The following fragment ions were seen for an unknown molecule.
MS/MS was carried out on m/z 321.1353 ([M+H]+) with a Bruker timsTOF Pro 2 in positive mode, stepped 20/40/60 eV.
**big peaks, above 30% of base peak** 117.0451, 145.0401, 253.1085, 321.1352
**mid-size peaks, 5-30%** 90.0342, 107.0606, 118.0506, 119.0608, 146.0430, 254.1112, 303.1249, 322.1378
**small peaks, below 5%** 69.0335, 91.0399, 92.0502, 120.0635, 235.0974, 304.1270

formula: C18H16N4O2
groups: amide; benzene ring; imidazole
name: N-(4-cyclopropaneamidophenyl)-1H-1,3-benzodiazole-5-carboxamide
smiles: O=C(Nc1ccc(NC(=O)C2CC2)cc1)c1ccc2[nH]cnc2c1
